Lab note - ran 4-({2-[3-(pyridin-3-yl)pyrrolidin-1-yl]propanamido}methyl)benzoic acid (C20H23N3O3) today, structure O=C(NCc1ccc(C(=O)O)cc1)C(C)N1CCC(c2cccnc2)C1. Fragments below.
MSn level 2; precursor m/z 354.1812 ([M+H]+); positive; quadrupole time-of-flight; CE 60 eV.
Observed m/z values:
130.065 100 C9H8N+
117.058 92 C8H7N+
175.123 55 C11H15N2+
132.081 46 C9H10N+
106.065 21 C7H8N+
134.097 9 C9H12N+
147.092 7 C9H11N2+
92.050 7 C6H6N+
120.081 5 C8H10N+
115.055 5 C9H7+
119.073 4 C8H9N+
146.096 3 C10H12N+
CCS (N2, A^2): 195.3
